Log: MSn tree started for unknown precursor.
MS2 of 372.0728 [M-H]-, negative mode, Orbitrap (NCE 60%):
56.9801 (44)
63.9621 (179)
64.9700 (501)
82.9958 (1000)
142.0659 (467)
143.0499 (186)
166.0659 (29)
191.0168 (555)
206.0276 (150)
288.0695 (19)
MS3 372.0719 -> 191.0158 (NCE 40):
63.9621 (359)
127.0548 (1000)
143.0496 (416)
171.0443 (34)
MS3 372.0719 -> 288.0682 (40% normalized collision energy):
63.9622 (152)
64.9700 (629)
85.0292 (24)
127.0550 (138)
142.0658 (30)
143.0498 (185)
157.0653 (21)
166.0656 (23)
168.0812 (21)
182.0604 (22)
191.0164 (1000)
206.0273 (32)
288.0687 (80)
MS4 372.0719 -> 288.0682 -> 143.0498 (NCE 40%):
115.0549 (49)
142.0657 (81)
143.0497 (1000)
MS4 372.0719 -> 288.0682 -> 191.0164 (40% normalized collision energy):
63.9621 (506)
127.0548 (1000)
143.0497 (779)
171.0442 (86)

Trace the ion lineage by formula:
C19H18NO3S2- -(C9H11NOS)-> C10H7O2S-
Elemental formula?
C19H19NO3S2
Resolved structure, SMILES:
O=S(=O)(NCC(O)(c1cccs1)C1CC1)c1cccc2ccccc12
Compound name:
N-(2-cyclopropyl-2-hydroxy-2-(thiophen-2-yl)ethyl)naphthalene-1-sulfonamide
